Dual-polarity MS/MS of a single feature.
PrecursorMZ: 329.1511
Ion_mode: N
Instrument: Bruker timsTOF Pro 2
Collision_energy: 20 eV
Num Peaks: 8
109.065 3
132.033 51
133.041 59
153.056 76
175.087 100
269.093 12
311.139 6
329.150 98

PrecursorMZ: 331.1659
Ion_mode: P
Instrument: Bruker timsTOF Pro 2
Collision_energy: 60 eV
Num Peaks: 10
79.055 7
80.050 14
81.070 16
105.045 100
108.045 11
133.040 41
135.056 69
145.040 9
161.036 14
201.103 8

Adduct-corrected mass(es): 330.1584 from 329.1511 as [M-H]-, 330.1586 from 331.1659 as [M+H]+.
{"formula": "C18H22N2O4", "fragments": "from the [M+H]+ precursor, 161.036 C8H5N2O2+; 135.056 C7H7N2O+; 133.040 C7H5N2O+; 105.045 C6H5N2+; 81.070 C6H9+", "smiles": "CC(C)Oc1ccc(C#N)cc1NC(=O)CC1(C(=O)O)CCCC1"}
